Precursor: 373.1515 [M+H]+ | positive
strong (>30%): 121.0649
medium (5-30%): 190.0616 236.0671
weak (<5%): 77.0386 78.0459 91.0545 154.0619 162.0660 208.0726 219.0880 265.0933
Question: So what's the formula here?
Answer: C18H20N4O5
Question: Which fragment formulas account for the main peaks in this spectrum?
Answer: 236.0671 C10H10N3O4+, 208.0726 C9H10N3O3+, 190.0616 C9H8N3O2+, 121.0649 C8H9O+
Question: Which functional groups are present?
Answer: carboxylic acid; amide; lactam; methoxy; benzene ring; pyrazole
Question: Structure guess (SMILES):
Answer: COc1ccc(CN2CC(C(=O)Nc3ccn(CC(=O)O)n3)CC2=O)cc1
Question: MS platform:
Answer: Bruker timsTOF Pro 2
Question: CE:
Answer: 40 eV
Question: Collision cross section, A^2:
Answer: 185.8
